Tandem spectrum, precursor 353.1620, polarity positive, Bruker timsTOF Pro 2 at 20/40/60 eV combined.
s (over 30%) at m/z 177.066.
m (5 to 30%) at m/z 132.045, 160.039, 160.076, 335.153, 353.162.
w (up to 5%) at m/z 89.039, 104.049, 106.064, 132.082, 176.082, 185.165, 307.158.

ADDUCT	[M+H]+
FORMULA	C19H20N4O3
SMILES	NC(=O)NCc1ccc(C(=O)NC2CCN(c3ccccc3)C2=O)cc1
